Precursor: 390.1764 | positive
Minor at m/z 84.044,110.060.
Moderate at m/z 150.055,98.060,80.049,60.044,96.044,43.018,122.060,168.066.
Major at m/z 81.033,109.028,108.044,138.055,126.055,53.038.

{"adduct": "[M+H]+", "formula": "C17H27NO9", "rdbe": "5", "class": "Organooxygen compounds / Carbohydrates and carbohydrate conjugates", "smiles": "CC(=O)NC1C(OC(C)C)OC(COC(C)=O)C(OC(C)=O)C1OC(C)=O", "instrument": "Orbitrap ID-X", "collision_energy": "NCE 60"}
